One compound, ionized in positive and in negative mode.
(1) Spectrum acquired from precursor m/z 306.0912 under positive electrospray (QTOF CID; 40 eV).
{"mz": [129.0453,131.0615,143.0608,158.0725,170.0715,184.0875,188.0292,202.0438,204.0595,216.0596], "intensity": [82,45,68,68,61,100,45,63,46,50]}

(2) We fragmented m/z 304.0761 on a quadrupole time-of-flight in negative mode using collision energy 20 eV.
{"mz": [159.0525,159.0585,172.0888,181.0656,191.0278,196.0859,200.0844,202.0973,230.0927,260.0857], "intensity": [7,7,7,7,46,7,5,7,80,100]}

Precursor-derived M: 305.0839 from 306.0912 as [M+H]+; 305.0834 from 304.0761 as [M-H]-.
Formula: C14H15N3O3S
Fragments: from the [M+H]+ precursor, 202.0438 C10H8N3S+; 184.0875 C11H10N3+; 170.0715 C10H8N3+; 158.0725 C9H8N3+; 129.0453 C8H5N2+
Smiles: O=C(O)CSc1nc2ccccc2nc1N1CCOCC1
